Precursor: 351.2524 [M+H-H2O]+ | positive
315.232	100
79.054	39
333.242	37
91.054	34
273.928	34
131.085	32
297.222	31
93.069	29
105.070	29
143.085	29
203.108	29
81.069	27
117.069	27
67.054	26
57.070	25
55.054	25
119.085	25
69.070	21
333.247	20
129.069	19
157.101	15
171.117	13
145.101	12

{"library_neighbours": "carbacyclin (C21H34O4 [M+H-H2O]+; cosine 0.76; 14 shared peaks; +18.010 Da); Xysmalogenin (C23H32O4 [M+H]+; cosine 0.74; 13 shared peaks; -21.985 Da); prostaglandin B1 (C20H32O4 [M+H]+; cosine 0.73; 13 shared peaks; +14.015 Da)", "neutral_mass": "368.2563", "formula": "C21H36O5", "fragments": "333.242 C21H33O3+, 315.232 C21H31O2+, 131.085 C10H11+, 91.054 C7H7+, 79.054 C6H7+", "neutral_losses": "H2O (water) to 333.242; H4O2 (two waters) to 315.232", "smiles": "CCCCCC(C)(O)C=CC1C(O)CC(O)C1CC=CCCCC(=O)O", "name": "Carboprost", "instrument": "Orbitrap ID-X, MSn scans merged into one pseudo-MS2", "collision_energy": "merged NCE 15/20/40/60"}
